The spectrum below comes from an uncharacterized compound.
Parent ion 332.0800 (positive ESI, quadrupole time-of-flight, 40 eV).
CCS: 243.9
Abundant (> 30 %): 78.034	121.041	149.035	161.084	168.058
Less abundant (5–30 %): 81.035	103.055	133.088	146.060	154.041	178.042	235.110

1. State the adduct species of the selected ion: [M+H]+
2. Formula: C16H14ClN3O3
3. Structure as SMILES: Cc1cc(C)c(NC(=O)Cn2c(=O)oc3cccnc32)c(Cl)c1
